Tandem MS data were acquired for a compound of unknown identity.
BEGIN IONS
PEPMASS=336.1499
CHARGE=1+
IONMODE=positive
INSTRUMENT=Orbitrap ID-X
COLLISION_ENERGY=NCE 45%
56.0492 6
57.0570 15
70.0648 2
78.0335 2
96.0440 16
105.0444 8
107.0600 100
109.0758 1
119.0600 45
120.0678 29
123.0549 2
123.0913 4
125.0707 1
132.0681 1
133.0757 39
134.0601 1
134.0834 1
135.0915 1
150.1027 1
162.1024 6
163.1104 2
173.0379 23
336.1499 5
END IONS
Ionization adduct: [M+H]+
Formula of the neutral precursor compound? C15H21N5O2S
Candidate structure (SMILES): Cc1nn(C)c(C)c1S(=O)(=O)N(C)C1CN(c2ccccn2)C1
